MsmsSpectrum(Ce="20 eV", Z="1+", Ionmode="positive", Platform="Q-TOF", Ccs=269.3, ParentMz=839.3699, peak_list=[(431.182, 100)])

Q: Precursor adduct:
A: [2M+Na]+
Q: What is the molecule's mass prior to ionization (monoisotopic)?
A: 408.1910
Q: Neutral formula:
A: C21H24N6O3
